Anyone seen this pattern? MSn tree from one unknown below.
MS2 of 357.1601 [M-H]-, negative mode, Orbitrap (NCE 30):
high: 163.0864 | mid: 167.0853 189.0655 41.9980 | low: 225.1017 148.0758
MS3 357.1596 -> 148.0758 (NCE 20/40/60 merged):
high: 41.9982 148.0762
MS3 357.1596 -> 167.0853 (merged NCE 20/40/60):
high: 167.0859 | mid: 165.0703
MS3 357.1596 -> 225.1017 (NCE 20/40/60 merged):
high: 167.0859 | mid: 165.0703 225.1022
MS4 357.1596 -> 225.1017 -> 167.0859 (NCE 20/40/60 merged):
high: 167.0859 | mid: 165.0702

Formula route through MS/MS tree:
C23H21N2O2- -(C14H11NO)-> C9H10NO-
C23H21N2O2- -(C9H8O)-> C14H13N2O- -(CH2N2O)-> C13H11-
1. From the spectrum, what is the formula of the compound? C23H22N2O2
2. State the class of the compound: Benzenoids > Benzene and substituted derivatives > Diphenylmethanes
3. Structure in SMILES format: O=C(CCc1ccccc1)NNC(=O)C(c1ccccc1)c1ccccc1
